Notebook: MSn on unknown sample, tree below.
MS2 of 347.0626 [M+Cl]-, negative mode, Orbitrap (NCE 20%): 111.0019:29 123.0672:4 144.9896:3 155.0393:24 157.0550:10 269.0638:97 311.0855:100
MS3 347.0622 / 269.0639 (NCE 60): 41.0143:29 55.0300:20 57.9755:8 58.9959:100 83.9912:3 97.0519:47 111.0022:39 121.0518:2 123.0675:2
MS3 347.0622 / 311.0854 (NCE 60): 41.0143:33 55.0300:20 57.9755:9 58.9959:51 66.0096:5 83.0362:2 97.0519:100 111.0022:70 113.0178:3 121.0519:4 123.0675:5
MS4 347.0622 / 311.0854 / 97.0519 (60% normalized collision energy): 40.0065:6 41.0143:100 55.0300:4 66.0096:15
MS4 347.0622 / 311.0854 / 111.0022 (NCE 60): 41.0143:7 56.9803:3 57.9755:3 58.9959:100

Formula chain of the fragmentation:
C10H16ClN8S2-, minus CH3ClN2 gives C9H13N6S2-
C10H16ClN8S2-, minus ClH gives C10H15N8S2-, minus C7H10N4S2 gives C3H5N4-
C10H16ClN8S2-, minus ClH gives C10H15N8S2-, minus C6H12N6S gives C4H3N2S-
formula: C10H16N8S2
class: Thiazoles
name: Tiotidine
smiles: CN=C(NC#N)NCCSCc1csc(N=C(N)N)n1
